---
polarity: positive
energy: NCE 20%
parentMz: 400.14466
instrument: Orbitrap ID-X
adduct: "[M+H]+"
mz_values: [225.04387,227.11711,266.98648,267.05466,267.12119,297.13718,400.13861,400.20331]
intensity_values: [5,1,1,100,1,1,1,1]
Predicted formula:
C19H21N5O3S
Translate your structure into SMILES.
Cn1c(=O)c2nc(SCC(=O)N3CCCc4ccccc43)n(C)c2n(C)c1=O
